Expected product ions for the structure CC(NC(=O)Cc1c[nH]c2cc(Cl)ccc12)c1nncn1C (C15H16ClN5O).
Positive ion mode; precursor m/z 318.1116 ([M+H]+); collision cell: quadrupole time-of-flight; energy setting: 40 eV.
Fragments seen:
m/e | Abund (%) | Annotation
:-: | :-: | :-:
84.056 | 100 | C3H6N3+
110.072 | 15 | C5H8N3+
127.098 | 12 | C5H11N4+
128.049 | 3 | C9H6N+
129.058 | 3 | C9H7N+
157.053 | 2 | 
164.027 | 79 | C9H7ClN+
192.021 | 3 | C10H7ClNO+
